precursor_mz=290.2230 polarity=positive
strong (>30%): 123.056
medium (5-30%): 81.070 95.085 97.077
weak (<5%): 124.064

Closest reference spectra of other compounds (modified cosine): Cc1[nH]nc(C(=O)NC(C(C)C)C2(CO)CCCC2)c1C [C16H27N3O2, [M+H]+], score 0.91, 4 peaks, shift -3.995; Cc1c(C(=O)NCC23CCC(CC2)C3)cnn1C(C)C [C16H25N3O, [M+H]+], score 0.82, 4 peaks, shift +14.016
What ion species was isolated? [M+H-H2O]+
What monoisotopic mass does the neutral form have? 307.2260
Which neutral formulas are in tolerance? C17H29N3O2 (+1.0 ppm), C10H29N9S (-1.2 ppm), C15H34NO3P (-4.4 ppm), C10H26FN9O (+6.0 ppm); 10 CHNOPSFCl formulas within 10 ppm
Which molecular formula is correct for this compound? C17H29N3O2
Inferred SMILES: Cc1cc(C(=O)NCC2(O)CCC(C(C)(C)C)CC2)n(C)n1
What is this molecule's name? N-[(4-tert-butyl-1-hydroxycyclohexyl)methyl]-1,3-dimethyl-1H-pyrazole-5-carboxamide
Instrument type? Bruker timsTOF Pro 2
Collision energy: 40 eV
Collision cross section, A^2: 176.0
